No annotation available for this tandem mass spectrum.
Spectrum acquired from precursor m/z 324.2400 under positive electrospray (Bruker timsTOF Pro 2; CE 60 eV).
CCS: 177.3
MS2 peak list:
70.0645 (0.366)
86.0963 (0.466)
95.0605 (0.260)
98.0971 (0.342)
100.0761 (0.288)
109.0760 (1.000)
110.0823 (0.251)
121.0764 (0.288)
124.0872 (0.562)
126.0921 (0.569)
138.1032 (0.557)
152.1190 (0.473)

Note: [M+H]+ assumed; M = 324.2400 - 1.0073 = 323.2327 Da.
Within 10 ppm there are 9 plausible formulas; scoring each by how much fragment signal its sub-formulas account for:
C13H30FN5O3 -1.7 ppm, 51%
C16H29N5O2 +1.9 ppm, 95%
C14H34N3O3P -3.3 ppm, 27%
Taking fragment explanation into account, C16H29N5O2 ranks highest (+1.9 ppm; RDBE 5).
Fragment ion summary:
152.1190 C8H14N3+, loss of C8H16N2O2
138.1032 C7H12N3+, loss of C9H18N2O2
126.0921 C7H12NO+, loss of C9H18N4O
124.0872 C6H10N3+, loss of C10H20N2O2
121.0764 C7H9N2+, loss of C9H21N3O2
109.0760 C6H9N2+, loss of C10H21N3O2
98.0971 C6H12N+, loss of C10H18N4O2
86.0963 C5H12N+, loss of C11H18N4O2
70.0645 C4H8N+, loss of C12H22N4O2
The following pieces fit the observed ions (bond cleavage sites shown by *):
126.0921 *CC1CN(C(*)C)CCO1
124.0872 *Nc1c(C)nn(C)c1C
109.0760 *c1c(C)nn(C)c1C
86.0963 *CC(*)CN(C)C
Annotation: Cc1nn(C)c(C)c1NC(=O)C(C)N1CCOC(CN(C)C)C1, C16H29N5O2
